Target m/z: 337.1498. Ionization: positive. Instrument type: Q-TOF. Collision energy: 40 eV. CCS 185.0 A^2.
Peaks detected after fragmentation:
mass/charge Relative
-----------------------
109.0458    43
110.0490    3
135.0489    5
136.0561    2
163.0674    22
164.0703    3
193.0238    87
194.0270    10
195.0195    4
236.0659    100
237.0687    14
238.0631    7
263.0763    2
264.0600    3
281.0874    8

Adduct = [M+H]+
Precursor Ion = C16H22FN4OS+
Fragments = 281.0874 C12H14FN4OS+, 264.0600 C12H11FN3OS+, 236.0659 C11H11FN3S+, 193.0238 C9H6FN2S+, 109.0458 C7H6F+
Diagnostic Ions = 109.0458 = fluorobenzyl
Formula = C16H21FN4OS
Name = N-tert-butyl-2-({5-[(2-fluorophenyl)methyl]-1,3,4-thiadiazol-2-yl}(methyl)amino)acetamide
Smiles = CN(CC(=O)NC(C)(C)C)c1nnc(Cc2ccccc2F)s1
